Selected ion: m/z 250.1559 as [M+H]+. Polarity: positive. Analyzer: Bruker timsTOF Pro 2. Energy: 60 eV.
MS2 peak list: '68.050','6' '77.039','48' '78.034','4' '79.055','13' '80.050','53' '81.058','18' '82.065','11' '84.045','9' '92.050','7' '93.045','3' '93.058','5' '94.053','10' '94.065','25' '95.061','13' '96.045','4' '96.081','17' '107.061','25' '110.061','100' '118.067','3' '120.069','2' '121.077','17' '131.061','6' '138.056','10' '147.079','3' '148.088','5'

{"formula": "C13H19N3O2", "groups": "amide; primary amine; pyrrolidine", "smiles": "Cc1cc(CCC(=O)N2CC3CCC3(N)C2)no1"}
